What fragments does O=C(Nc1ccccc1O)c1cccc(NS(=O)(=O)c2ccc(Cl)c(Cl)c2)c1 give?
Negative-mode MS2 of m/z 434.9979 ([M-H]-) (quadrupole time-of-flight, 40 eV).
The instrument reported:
pic 416.9869 / 100
pic 353.0248 / 52
pic 209.0716 / 42
pic 298.9576 / 36
pic 434.9974 / 36
pic 399.0202 / 26
pic 208.9230 / 24
pic 134.0245 / 12
CCS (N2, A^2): 196.9
